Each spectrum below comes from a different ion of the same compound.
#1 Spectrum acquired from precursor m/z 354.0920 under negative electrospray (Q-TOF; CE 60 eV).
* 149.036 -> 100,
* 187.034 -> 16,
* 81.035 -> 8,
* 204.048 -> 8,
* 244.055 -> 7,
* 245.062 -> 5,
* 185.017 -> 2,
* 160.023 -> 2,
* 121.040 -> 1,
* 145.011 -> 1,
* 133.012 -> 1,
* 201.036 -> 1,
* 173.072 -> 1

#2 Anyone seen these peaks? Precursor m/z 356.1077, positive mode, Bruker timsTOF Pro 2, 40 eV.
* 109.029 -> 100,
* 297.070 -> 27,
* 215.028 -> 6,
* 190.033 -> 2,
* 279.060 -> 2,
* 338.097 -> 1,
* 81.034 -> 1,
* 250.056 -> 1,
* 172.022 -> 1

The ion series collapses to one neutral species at 355.0993 from 354.0920 as [M-H]-; 355.1004 from 356.1077 as [M+H]+.
Q: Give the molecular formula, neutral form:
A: C18H17N3O3S
Q: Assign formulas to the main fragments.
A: from the [M+H]+ precursor, 297.070 C16H13N2O2S+; 215.028 C11H7N2OS+; 109.029 C6H5O2+
Q: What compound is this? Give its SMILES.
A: CC(=O)NCc1ccc(-c2csc(NC(=O)c3occc3C)n2)cc1
